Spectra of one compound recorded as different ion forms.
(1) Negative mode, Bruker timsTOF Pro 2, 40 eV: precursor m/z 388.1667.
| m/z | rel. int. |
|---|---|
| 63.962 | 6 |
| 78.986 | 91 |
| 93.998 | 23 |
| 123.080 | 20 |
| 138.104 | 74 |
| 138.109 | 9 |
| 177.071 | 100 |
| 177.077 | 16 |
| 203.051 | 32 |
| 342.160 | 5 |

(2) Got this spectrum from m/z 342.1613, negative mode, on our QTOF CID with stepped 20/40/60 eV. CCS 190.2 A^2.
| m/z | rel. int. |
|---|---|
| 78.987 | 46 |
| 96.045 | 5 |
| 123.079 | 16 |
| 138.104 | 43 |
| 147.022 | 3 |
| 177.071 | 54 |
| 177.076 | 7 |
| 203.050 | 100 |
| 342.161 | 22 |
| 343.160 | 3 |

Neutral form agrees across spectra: 343.1685 from 388.1667 as [M+HCOO]-; 343.1686 from 342.1613 as [M-H]-.
Formula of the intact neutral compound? C14H25N5O3S. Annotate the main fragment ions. from the [M+HCOO]- precursor, 177.071 C6H13N2O2S-, 138.104 C7H12N3-, 93.998 CH4NO2S-, 78.986 CH3O2S-, 63.962 O2S-. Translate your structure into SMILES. CC(C)c1nn(C)cc1NC(=O)NC1CCN(S(C)(=O)=O)CC1.
